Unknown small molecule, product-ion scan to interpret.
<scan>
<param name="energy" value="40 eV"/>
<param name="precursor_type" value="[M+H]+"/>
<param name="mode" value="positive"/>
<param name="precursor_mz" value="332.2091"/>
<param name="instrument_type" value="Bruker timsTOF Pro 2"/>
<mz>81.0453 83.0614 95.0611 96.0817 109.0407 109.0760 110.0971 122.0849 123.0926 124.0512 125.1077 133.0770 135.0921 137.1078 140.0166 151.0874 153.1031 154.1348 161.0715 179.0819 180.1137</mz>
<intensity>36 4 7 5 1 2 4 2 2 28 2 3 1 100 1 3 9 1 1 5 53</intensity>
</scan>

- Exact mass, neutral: 331.2008
- State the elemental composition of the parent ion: C17H26N5O2+
- List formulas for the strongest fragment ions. 180.1137 C9H14N3O+, 137.1078 C8H13N2+, 81.0453 C4H5N2+
- Give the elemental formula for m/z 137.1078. C8H13N2+
- what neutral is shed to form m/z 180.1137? C8H12N2O
- Neutral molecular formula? C17H25N5O2
- RDB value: 8
- Groups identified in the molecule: amide, imidazole, pyrazole
- Report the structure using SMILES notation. c1cn(CC(C)C)c(CNC(=O)C2CCOC2c2ccnn2C)n1
